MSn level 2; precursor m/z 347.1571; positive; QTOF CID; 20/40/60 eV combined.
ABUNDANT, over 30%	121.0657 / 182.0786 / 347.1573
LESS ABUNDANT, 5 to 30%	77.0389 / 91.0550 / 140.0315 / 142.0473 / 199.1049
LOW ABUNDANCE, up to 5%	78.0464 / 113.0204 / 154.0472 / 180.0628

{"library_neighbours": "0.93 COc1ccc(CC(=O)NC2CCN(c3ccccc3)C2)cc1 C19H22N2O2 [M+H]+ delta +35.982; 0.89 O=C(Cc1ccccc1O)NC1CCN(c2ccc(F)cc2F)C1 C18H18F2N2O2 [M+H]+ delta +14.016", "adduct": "[M+H]+", "formula": "C19H20F2N2O2", "fragments": "199.1049 C10H13F2N2+; 182.0786 C10H10F2N+; 142.0473 C7H6F2N+; 140.0315 C7H4F2N+; 77.0389 C6H5+", "diagnostic_ions": "77.0389 = phenyl", "groups": "amide, methoxy, aniline nitrogen, benzene ring, pyrrolidine, aryl fluoride", "smiles": "COc1ccc(CC(=O)NC2CCN(c3ccc(F)cc3F)C2)cc1"}
